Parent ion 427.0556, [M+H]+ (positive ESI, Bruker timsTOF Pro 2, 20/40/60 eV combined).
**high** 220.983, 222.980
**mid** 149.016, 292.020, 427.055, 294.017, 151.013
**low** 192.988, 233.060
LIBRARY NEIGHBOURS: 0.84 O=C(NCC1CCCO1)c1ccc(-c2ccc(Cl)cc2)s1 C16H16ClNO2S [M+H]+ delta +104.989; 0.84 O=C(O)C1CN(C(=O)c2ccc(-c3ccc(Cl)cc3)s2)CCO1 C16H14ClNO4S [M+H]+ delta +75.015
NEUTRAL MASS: 426.0475
FORMULA: C18H19ClN2O4S2
FRAGMENTS: 292.020 C14H11ClNO2S+, 192.988 C10H6ClS+
GROUPS: amide; sulfone; benzene ring; thiophene; aryl chloride
SMILES: O=C(CCNC(=O)c1ccc(-c2ccc(Cl)cc2)s1)NC1CCS(=O)(=O)C1
